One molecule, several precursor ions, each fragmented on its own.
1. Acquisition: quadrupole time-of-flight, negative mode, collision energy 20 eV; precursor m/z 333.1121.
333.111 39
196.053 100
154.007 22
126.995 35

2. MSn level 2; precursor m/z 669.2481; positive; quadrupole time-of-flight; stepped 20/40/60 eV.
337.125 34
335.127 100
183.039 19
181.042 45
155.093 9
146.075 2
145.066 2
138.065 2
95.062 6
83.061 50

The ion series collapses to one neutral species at 334.1194 from 333.1121 as [M-H]-; 334.1204 from 669.2481 as [2M+H]+.
Question: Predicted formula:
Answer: C16H19ClN4O2
Question: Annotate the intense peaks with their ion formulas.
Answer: from the [M-H]- precursor, 196.053 C10H11ClNO-, 154.007 C7H5ClNO-, 126.995 C6H4ClO-
Question: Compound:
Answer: 1-(8-chloro-2,3,4,5-tetrahydro-1-benzoxepin-5-yl)-3-[(1-methyl-1H-pyrazol-4-yl)methyl]urea
Question: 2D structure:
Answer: Cn1cc(CNC(=O)NC2CCCOc3cc(Cl)ccc32)cn1
